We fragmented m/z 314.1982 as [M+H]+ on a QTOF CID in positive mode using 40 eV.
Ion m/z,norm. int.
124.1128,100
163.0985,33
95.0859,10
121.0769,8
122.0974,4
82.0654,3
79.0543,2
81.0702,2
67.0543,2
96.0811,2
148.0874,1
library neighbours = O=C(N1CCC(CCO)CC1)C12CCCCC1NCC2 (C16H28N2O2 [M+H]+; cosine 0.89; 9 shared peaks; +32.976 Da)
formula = C17H23N5O
smiles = CN(C)c1ccc(-c2noc(C34CCCCC3NCC4)n2)nc1
